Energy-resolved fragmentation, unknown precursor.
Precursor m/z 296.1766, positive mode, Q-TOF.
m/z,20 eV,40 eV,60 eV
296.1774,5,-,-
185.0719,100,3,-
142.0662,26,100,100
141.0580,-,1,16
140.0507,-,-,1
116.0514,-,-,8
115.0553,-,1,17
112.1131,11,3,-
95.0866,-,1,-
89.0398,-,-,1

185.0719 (C11H9N2O+) is most intense at low collision energy but is overtaken by 142.0662 (C10H8N+) at high collision energy.
- Note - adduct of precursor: [M+H]+
- Key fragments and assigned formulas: 185.0719 C11H9N2O+; 142.0662 C10H8N+; 141.0580 C10H7N+; 112.1131 C7H14N+
- State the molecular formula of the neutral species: C18H21N3O
- Top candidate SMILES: C=CC1CCN(C(=O)NCc2cccc3cccnc23)CC1
